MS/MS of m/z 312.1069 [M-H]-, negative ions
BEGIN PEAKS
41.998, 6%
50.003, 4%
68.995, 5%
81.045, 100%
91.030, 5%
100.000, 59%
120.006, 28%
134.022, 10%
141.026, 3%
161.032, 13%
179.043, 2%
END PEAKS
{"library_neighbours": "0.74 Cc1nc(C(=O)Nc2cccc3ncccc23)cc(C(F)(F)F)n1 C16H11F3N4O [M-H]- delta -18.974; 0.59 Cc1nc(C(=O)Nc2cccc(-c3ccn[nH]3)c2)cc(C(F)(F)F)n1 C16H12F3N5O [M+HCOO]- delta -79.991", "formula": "C13H14F3N5O", "precursor_ion": "C13H13F3N5O-", "fragments": "161.032 C6H4F3N2-, 81.045 C4H5N2-, 41.998 CNO-", "diagnostic_ions": "41.998 = cyanate", "smiles": "C(Cn1ccnc1C)NC(=O)c1cc(C(F)(F)F)nc(C)n1", "instrument": "Orbitrap ID-X", "collision_energy": "NCE 60"}
